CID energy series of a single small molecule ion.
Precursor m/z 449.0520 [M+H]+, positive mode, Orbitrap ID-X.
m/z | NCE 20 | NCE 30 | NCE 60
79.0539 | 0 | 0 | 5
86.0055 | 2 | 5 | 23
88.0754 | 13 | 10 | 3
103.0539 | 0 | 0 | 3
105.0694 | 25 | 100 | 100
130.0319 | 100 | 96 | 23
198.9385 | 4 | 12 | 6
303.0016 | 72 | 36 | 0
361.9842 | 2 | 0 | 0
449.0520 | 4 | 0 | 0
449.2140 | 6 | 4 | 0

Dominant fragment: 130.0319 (C5H8NOS+) at low energy, 105.0694 (C8H9+) at high energy.
Note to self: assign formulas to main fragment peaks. 303.0016 C15H12BrO2+; 198.9385 C7H4BrO2+; 130.0319 C5H8NOS+; 105.0694 C8H9+; 88.0754 C4H10NO+; 86.0055 C3H4NS+. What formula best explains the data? C20H21BrN2O3S. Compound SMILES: O=C(NC(=S)N1CCOCC1)c1ccc(OCCc2ccccc2)c(Br)c1.
